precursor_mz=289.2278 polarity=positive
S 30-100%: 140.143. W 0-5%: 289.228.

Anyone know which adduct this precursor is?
[M+H]+
Formula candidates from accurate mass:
C18H28N2O (+1.2 ppm), C15H29FN2O2 (-2.7 ppm), C16H33O2P (-4.5 ppm)
Chemical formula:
C18H28N2O
Any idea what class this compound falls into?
Amino acids, peptides, and analogues
Any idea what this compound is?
Levobupivacaine
Give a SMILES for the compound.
CCCCN1CCCCC1C(=O)Nc1c(C)cccc1C
Instrument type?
Orbitrap ID-X
Energy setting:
NCE 30
